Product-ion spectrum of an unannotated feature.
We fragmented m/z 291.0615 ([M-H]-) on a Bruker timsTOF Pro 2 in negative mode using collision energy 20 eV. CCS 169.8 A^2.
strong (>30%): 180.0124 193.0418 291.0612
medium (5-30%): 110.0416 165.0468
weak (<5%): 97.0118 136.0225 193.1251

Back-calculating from [M-H]-, 291.0615 + 1.0073 yields a neutral mass of 292.0688 Da.
Mass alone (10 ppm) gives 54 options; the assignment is C14H13FN2O2S, error +2.1 ppm, RDBE 9.
Explaining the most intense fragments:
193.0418 C9H6FN2O2-, loss of C5H6S
180.0124 C8H6NO2S-, loss of C6H6FN
165.0468 C8H6FN2O-, loss of C6H6OS
110.0416 C6H5FN-, loss of C8H7NO2S
Rough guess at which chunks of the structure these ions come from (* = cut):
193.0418 *C(=O)NCC(=O)Nc1cccc(F)c1
180.0124 *C(=O)CNC(=O)c1ccc(C)s1
165.0468 *NCC(=O)Nc1cccc(F)c1
110.0416 *Nc1cccc(F)c1
We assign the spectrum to N-(3-fluorophenyl)-2-[(5-methylthiophen-2-yl)formamido]acetamide, formula C14H13FN2O2S, SMILES Cc1ccc(C(=O)NCC(=O)Nc2cccc(F)c2)s1.
